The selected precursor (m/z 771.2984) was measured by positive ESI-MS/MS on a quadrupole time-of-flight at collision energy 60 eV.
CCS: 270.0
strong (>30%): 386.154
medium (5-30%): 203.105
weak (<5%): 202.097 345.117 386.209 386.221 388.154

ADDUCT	[2M+H]+
NEUTRAL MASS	385.1460
FORMULA	C20H23N3O3S
SMILES	CC(C)c1ccccc1S(=O)(=O)Nc1ccc2[nH]c(C3CCCO3)nc2c1
